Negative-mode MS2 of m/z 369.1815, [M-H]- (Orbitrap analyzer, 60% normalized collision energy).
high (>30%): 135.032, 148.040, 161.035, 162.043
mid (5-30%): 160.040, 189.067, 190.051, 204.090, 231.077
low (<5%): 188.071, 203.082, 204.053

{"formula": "C21H26N2O4", "class": "Benzoxazines / Benzoxazinones", "smiles": "Cc1ccccc1CC(C)(C)NCC(O)c1ccc(O)c2c1OCC(=O)N2"}
